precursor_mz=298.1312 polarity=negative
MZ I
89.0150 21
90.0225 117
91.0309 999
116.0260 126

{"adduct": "[M-H]-", "neutral_mass": "299.1382", "formula": "C15H17N5O2", "smiles": "c1c(C2OCCCC2NC(=O)c2c[nH]c(C#N)c2)cnn1C", "instrument": "Bruker timsTOF Pro 2", "collision_energy": "60 eV", "ccs": "173.6"}
